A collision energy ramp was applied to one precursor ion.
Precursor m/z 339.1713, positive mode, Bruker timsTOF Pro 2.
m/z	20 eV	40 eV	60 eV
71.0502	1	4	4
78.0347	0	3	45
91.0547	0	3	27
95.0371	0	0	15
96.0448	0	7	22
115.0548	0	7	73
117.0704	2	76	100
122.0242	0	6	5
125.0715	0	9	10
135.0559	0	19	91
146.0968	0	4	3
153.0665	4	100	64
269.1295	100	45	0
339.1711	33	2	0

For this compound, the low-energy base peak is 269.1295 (C16H17N2O2+) and the high-energy base peak is 117.0704 (C9H9+).
1. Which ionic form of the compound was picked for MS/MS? [M+H]+
2. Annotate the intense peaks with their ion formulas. 269.1295 C16H17N2O2+, 153.0665 C7H9N2O2+, 135.0559 C7H7N2O+, 117.0704 C9H9+, 115.0548 C9H7+, 96.0448 C5H6NO+, 95.0371 C5H5NO+, 91.0547 C7H7+
3. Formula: C20H22N2O3
4. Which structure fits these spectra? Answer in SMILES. CN(C(=O)c1ccnc(OC2CCOC2)c1)C1Cc2ccccc2C1
